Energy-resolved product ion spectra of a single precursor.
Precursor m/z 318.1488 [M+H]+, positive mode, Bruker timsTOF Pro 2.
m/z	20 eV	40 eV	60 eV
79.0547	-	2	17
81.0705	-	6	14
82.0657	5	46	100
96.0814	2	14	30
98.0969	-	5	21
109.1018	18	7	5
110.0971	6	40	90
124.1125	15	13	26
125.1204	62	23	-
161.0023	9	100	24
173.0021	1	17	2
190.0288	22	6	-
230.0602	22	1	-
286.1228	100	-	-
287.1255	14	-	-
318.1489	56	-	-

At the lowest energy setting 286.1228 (C12H20N3O3S+) is the base peak; at the highest, 82.0657 (C5H8N+) is.
- Composition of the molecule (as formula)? C13H23N3O4S
- Structure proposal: O=S(=O)(c1c(N)noc1C)N1CCCCC(CCOC)C1
